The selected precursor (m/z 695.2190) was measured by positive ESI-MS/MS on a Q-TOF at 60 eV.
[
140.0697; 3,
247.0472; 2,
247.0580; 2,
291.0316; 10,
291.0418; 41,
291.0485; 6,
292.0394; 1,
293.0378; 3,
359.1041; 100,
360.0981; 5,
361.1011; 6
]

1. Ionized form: [2M+Na]+
2. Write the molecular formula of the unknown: C16H20N2O4S
3. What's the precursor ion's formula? C32H40N4NaO8S2+
4. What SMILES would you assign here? C1CCC(OC(=O)c2sc3nc(COC)nc(OC)c3c2C)C1
